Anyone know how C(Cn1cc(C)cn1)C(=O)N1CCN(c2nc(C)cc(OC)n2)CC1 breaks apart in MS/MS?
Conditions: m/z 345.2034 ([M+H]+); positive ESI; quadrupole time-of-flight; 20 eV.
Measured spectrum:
83.0612 5
137.0715 90
209.1402 4
263.1508 100
345.2043 49
CCS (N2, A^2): 183.9
